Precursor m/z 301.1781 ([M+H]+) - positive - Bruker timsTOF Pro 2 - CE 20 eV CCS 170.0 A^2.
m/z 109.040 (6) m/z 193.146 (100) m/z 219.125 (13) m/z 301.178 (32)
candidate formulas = C17H23F3O (+2.4 ppm), C15H20N6O (+3.2 ppm), C10H20F4N6 (+7.5 ppm), C12H26F2N2O2S (+8.4 ppm), C16H25FO4 (-9.5 ppm); 22 CHNOPSFCl formulas within 10 ppm
formula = C15H20N6O
fragments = 219.125 C11H15N4O+, 193.146 C10H17N4+, 109.040 C5H5N2O+
smiles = Cc1[nH]ncc1C(=O)N1CCC(c2nncn2C2CC2)CC1
